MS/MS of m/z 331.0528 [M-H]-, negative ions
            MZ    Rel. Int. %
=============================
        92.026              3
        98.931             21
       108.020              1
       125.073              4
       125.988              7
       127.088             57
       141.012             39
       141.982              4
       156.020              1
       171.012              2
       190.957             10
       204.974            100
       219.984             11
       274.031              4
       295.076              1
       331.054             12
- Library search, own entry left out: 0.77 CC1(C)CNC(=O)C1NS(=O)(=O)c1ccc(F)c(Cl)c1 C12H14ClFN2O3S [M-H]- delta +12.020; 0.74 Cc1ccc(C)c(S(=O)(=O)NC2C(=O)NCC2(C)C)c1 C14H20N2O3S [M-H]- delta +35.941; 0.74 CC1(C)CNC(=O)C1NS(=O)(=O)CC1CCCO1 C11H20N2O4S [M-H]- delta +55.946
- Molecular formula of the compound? C13H17ClN2O4S
- Which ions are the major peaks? 204.974 C7H6ClO3S-; 141.012 C7H6ClO-; 127.088 C6H11N2O-
- SMILES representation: c1(OC)ccc(Cl)c(S(=O)(=O)NC2C(=O)NCC2(C)C)c1
- Which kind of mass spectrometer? Bruker timsTOF Pro 2
- Energy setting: 40 eV
- CCS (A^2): 170.8
